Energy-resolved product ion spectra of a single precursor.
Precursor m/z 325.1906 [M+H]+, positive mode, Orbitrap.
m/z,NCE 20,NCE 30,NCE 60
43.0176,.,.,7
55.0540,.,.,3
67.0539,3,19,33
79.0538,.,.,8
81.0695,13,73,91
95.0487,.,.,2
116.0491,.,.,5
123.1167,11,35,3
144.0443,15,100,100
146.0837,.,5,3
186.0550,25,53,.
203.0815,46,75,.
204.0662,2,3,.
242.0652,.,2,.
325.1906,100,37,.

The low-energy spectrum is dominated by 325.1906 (C20H25N2O2+), the high-energy spectrum by 144.0443 (C9H6NO+).
FRAGMENTS	203.0815 C11H11N2O2+, 186.0550 C11H8NO2+, 144.0443 C9H6NO+, 123.1167 C9H15+, 81.0695 C6H9+, 67.0539 C5H7+
FORMULA	C20H24N2O2
SMILES	Cc1onc(-c2ccccc2)c1C(=O)NC(C)C1CC2CCC1C2
